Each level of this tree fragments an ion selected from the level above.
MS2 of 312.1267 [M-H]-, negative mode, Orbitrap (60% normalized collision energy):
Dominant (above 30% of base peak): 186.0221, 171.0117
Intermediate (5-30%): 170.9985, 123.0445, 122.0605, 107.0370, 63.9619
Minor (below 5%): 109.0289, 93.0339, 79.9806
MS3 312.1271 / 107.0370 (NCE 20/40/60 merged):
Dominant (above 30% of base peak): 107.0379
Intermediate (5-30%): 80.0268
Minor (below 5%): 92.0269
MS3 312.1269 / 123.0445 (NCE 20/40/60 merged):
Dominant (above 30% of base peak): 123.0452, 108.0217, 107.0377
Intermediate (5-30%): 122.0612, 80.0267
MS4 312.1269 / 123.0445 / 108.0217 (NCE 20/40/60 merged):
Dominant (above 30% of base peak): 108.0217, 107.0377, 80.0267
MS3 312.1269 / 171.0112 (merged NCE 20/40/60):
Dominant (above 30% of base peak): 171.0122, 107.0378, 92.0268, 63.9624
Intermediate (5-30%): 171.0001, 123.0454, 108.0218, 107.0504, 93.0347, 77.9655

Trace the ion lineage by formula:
C15H22NO4S-, minus C8H15NO gives C7H7O3S-
Q: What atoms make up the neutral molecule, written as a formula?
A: C15H23NO4S
Q: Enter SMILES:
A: COc1cccc(S(=O)(=O)NCC(O)C2CCCCC2)c1
